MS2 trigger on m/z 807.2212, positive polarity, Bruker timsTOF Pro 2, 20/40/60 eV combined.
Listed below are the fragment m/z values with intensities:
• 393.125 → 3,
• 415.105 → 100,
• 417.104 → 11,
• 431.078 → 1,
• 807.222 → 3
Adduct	[2M+Na]+
Neutral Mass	392.1154
Formula	C17H20N4O5S
